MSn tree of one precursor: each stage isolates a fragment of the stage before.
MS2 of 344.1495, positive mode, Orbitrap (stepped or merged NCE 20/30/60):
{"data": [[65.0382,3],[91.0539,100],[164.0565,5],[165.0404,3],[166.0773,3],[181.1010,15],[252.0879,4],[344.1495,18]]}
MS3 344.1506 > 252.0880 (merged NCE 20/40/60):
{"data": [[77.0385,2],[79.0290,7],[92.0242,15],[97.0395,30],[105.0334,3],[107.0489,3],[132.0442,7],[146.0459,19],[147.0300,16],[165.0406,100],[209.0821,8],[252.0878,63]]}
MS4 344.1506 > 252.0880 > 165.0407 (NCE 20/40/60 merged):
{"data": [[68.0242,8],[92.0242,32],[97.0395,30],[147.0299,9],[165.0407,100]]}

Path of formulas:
C20H18N5O+ -(C7H8)-> C13H10N5O+
Q: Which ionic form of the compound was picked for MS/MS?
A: [M+H]+
Q: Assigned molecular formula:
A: C20H17N5O
Q: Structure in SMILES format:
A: O=C(c1nc2ncccn2n1)N(Cc1ccccc1)Cc1ccccc1
